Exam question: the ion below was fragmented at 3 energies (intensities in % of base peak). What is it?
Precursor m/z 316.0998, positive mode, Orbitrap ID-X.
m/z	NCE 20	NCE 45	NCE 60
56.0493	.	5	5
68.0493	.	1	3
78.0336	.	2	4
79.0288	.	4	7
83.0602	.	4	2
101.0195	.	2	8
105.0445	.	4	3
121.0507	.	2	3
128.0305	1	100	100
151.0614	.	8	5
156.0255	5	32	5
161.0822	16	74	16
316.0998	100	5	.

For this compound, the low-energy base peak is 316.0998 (C15H12F2N5O+) and the high-energy base peak is 128.0305 (C6H4F2N+).
Q: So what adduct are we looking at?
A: [M+H]+
Q: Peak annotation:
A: 161.0822 C8H9N4+; 156.0255 C7H4F2NO+; 128.0305 C6H4F2N+
Q: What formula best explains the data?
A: C15H11F2N5O
Q: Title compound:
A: 3-cyclopropyl-N-(3,4-difluorophenyl)-[1,2,4]triazolo[4,3-b]pyridazine-6-carboxamide
Q: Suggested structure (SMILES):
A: O=C(Nc1ccc(F)c(F)c1)c1ccc2nnc(C3CC3)n2n1
